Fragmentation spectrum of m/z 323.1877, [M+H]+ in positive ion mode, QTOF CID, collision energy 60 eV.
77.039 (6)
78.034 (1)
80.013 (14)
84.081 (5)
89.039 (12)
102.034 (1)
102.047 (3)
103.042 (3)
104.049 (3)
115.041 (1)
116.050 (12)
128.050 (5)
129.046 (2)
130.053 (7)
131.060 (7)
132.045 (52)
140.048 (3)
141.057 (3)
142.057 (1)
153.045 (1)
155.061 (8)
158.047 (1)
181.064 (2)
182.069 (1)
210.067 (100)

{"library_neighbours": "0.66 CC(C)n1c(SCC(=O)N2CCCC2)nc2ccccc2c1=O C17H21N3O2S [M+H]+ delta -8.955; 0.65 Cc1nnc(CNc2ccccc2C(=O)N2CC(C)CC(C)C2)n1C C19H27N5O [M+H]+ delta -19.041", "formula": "C19H22N4O", "fragments": "210.067 C12H8N3O+; 116.050 C8H6N+; 89.039 C7H5+", "smiles": "n1oc(C2(C#N)CCC2)nc1-c1cccc(CN2CCCCC2)c1", "name": "1-(3-{3-[(piperidin-1-yl)methyl]phenyl}-1,2,4-oxadiazol-5-yl)cyclobutane-1-carbonitrile"}
